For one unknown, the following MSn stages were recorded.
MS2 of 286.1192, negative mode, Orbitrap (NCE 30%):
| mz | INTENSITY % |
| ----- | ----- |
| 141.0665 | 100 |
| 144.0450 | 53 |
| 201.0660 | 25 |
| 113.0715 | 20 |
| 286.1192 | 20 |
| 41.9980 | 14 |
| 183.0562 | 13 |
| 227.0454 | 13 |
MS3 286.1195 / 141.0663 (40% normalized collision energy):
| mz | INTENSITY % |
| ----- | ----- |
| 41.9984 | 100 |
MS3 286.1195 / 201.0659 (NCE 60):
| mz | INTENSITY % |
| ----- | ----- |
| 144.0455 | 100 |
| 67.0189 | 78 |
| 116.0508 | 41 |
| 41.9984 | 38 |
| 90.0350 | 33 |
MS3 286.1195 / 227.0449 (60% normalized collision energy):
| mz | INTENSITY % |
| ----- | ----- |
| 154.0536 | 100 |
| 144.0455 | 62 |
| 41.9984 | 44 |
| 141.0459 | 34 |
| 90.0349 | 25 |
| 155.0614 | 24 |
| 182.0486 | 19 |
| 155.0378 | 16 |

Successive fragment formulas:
C15H16N3O3-, minus C9H7NO gives C6H9N2O2-
C15H16N3O3-, minus C4H7NO gives C11H9N2O2-
C15H16N3O3-, minus C3H9N gives C12H7N2O3-
Q: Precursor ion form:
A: [M-H]-
Q: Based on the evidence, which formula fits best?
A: C15H17N3O3
Q: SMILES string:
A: CC(C)NC(=O)CNC(=O)c1ccnc(-c2ccco2)c1
